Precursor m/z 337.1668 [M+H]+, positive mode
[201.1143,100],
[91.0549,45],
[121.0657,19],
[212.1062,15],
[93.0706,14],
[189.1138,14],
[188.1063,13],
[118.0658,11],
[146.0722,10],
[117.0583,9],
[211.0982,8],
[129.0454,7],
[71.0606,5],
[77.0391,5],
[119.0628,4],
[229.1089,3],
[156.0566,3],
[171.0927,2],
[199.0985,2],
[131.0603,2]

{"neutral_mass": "336.1586", "candidate_formulas": "C11H22ClFN8O (+1.8 ppm), C19H20N4O2 (+2.7 ppm), C16H24ClF3N2 (+4.5 ppm); 43 CHNOPSFCl formulas within 10 ppm", "formula": "C19H20N4O2", "diagnostic_ions": "77.0391 = phenyl", "groups": "amide; benzene ring", "smiles": "CCc1n[nH]c(-c2ccccc2NC(=O)COc2ccc(C)cc2)n1", "instrument": "Bruker timsTOF Pro 2", "collision_energy": "40 eV", "ccs": "184.7"}
